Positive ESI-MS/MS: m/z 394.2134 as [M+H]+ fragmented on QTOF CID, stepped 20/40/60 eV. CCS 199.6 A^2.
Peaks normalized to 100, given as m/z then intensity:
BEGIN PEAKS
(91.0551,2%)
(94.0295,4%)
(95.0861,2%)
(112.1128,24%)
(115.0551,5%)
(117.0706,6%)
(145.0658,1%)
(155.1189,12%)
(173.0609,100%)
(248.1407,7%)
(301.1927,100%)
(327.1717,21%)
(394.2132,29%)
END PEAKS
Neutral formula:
C23H27N3O3
SMILES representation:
Cc1c(C(=O)NCCC2CCCN(C(=O)c3ccc[nH]3)C2)oc2c(C)cccc12
Exam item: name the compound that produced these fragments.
3,7-dimethyl-N-{2-[1-(1H-pyrrole-2-carbonyl)piperidin-3-yl]ethyl}-1-benzofuran-2-carboxamide
